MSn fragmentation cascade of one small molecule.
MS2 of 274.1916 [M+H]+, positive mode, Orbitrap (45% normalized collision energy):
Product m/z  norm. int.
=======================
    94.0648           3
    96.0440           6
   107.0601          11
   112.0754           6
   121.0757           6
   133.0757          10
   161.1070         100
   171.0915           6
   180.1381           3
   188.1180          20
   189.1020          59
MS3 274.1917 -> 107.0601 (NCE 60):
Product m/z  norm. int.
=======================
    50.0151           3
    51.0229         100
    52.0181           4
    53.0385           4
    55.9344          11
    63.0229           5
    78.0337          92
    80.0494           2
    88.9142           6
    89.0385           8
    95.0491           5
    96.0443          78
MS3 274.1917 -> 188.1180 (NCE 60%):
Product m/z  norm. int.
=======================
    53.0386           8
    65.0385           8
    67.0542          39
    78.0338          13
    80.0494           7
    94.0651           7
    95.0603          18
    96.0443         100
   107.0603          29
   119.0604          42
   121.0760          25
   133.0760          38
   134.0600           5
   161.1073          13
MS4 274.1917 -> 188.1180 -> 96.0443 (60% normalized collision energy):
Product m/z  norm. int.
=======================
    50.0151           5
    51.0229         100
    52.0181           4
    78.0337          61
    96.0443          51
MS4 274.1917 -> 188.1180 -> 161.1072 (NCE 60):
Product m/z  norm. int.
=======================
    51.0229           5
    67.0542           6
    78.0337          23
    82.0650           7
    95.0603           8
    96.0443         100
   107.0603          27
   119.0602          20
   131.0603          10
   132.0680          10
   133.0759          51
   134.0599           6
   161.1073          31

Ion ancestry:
C16H24N3O+ -(C10H17NO)-> C6H7N2+
C16H24N3O+ -(C5H10O)-> C11H14N3+ -(CHN)-> C10H13N2+
Formula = C16H23N3O
Smiles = O=C(NC1CCCC1)C1CCCN(c2ccccn2)C1
